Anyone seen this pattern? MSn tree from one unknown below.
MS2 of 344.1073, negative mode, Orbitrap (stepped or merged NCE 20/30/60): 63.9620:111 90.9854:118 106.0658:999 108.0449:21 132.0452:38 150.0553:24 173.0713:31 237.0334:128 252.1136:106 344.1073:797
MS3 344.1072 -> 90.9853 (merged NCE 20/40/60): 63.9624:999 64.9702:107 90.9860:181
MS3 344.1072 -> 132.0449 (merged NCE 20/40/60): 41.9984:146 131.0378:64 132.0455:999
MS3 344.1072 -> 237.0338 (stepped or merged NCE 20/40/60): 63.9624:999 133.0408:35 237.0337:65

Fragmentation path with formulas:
C17H18N3O3S- -(C15H15N3O)-> C2H3O2S-
C17H18N3O3S- -(C9H12N2O2S)-> C8H6NO-
C17H18N3O3S- -(C7H9N)-> C10H9N2O3S-
In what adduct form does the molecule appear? [M-H]-
What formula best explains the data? C17H19N3O3S
Resolved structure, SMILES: Cc1ccc(CC(=O)Nc2cccc(N3CCCS3(=O)=O)c2)cn1
